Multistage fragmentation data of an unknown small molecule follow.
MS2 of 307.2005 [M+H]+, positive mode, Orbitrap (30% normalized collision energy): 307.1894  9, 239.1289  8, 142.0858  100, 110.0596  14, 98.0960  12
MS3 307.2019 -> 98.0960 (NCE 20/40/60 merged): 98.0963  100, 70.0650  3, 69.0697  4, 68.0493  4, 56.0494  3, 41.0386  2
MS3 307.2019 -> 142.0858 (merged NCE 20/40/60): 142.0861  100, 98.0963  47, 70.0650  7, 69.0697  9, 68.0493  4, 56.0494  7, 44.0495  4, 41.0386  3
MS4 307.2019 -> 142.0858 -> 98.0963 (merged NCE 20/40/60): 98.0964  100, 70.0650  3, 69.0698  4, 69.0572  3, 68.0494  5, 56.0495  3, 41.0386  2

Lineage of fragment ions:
C17H27N2O3+ -(C11H15NO3)-> C6H12N+
C17H27N2O3+ -(C10H15NO)-> C7H12NO2+ -(CO2)-> C6H12N+
1. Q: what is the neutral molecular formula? C17H26N2O3
2. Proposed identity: tert-butyl 4-{[(3-methylpyridin-4-yl)oxy]methyl}piperidine-1-carboxylate
3. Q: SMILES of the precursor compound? Cc1cnccc1OCC1CCN(C(=O)OC(C)(C)C)CC1
